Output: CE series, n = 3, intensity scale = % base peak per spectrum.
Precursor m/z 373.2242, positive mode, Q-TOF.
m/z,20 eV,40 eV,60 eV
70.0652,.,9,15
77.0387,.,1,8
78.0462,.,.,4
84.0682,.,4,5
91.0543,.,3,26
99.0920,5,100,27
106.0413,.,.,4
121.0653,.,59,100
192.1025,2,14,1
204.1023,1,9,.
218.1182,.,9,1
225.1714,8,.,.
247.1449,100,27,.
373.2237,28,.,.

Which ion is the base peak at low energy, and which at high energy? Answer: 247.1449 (C14H19N2O2+) and 121.0653 (C8H9O+), respectively.
adduct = [M+H]+
fragments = 247.1449 C14H19N2O2+, 192.1025 C11H14NO2+, 121.0653 C8H9O+, 99.0920 C5H11N2+, 91.0543 C7H7+, 70.0652 C4H8N+
formula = C20H28N4O3
smiles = c1ccc(OC)cc1CC(=O)N1CCN(Cc2noc(CC(C)C)n2)CC1
